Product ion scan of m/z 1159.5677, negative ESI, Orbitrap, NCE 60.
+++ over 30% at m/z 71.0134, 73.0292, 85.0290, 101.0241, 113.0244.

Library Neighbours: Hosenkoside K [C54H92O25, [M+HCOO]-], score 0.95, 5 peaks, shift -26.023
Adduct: [M+Cl]-
Formula: C54H92O24
Fragments: 101.0241 C4H5O3-, 85.0290 C4H5O2-, 71.0134 C3H3O2-
Diagnostic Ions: 113.0244 = hexuronic-acid or hexose ring fragment
Smiles: C(O)C1OC(OCC2OC(OC3CCC4C(=CCC5C4(C)C(O)CC4(C)C(C(C)CCC(OC6OC(CO)C(O)C(O)C6OC6OC(CO)C(O)C(O)C6O)C(C)(C)O)CCC54C)C3(C)C)C(O)C(O)C2O)C(O)C(O)C1O
Name: Mogroside IV
Main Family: Cucurbitaceae
